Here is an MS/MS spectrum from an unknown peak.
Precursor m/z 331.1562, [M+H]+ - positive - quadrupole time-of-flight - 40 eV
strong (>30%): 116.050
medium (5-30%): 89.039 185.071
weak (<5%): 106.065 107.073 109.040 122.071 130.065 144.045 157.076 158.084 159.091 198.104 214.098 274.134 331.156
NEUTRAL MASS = 330.1481
PRECURSOR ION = C20H19N4O+
FRAGMENTS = 185.071 C11H9N2O+, 116.050 C8H6N+, 89.039 C7H5+
FORMULA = C20H18N4O
RDBE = 14
SMILES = Cc1cc(C(=O)N(C)Cc2cccc(C#N)c2)nn1-c1ccccc1
